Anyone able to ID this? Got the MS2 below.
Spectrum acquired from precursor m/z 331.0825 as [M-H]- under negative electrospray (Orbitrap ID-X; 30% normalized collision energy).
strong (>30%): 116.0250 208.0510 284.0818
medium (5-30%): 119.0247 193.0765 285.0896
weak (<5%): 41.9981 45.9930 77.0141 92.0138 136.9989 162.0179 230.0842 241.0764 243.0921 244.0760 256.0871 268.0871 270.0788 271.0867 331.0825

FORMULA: C18H12N4O3
SMILES: O=[N+]([O-])c1ccc(Nc2ccccc2-c2ccccc2)c2nonc12
NAME: 10074-G5
